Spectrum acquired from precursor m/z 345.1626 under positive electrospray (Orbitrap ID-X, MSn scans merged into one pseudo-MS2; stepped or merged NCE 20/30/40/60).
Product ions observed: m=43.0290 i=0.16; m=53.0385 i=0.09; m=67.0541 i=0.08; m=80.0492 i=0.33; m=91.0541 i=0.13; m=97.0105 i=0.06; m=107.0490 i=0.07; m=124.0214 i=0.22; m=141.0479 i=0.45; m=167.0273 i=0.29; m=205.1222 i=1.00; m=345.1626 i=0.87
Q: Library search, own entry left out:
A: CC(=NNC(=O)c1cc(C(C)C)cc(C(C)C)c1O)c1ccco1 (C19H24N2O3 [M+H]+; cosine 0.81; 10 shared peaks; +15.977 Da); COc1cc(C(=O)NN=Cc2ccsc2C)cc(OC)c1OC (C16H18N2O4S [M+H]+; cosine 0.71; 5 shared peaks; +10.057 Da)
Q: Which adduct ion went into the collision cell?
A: [M+H]+
Q: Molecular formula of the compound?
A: C19H24N2O2S
Q: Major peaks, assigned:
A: 205.1222 C13H17O2+, 167.0273 C7H7N2OS+, 141.0479 C6H9N2S+
Q: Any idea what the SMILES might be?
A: Cc1ccsc1C=NNC(=O)c1cc(C(C)C)cc(C(C)C)c1O
Q: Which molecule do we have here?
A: 2-hydroxy-3,5-diisopropyl-N'-[(3-methyl-2-thienyl)methylene]benzohydrazide
